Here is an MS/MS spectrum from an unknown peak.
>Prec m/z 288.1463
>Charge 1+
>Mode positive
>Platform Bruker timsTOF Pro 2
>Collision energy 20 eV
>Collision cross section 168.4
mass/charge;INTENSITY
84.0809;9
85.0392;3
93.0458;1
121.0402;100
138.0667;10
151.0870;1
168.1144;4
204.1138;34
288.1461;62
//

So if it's [M+H]+, the molecule itself is 288.1463 - 1.0073 = 287.1390 Da.
19 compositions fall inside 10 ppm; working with C14H17N5O2 (+2.8 ppm; RDBE 9).
Given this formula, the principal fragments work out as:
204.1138 C11H14N3O+, loss of C3H4N2O
168.1144 C8H14N3O+, loss of C6H4N2O
138.0667 C6H8N3O+, loss of C8H10N2O
121.0402 C6H5N2O+, loss of C8H13N3O
85.0392 C3H5N2O+, loss of C11H13N3O
84.0809 C5H10N+, loss of C9H8N4O2
Annotated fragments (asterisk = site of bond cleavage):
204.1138 *C1CCCC1NC(=O)c1cncnc1C
168.1144 *NC1CCCC1Oc1cn[nH]c1
138.0667 *NC(=O)c1cncnc1C
121.0402 *C(=O)c1cncnc1C
Conclusion: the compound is Cc1ncncc1C(=O)NC1CCCC1Oc1cn[nH]c1, formula C14H17N5O2.
